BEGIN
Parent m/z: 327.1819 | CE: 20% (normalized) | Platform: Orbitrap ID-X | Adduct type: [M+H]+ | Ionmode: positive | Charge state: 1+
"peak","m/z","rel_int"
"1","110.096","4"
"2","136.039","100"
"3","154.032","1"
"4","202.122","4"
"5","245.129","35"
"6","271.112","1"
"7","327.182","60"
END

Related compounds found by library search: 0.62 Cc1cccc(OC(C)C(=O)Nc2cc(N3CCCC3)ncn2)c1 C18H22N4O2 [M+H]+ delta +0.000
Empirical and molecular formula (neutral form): C18H22N4O2
For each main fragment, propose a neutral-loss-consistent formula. 245.129 C14H17N2O2+; 136.039 C7H6NO2+; 110.096 C7H12N+
2D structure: COc1ncccc1C(=O)N1C2CCC1CC(n1cc(C)cn1)C2
